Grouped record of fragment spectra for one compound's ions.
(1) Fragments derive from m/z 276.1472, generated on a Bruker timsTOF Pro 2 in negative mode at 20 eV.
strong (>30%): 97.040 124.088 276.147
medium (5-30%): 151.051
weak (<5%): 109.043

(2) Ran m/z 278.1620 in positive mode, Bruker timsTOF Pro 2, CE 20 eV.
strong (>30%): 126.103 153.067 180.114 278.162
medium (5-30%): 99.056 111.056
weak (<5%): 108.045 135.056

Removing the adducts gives 277.1545 from 276.1472 as [M-H]-, 277.1547 from 278.1620 as [M+H]+.
{"formula": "C13H19N5O2", "fragments": "from the [M-H]- precursor, 151.051 C7H7N2O2-, 124.088 C6H10N3-, 97.040 C4H5N2O-", "smiles": "CCc1nc(CC)n(CCC(=O)Nc2cc(C)on2)n1"}
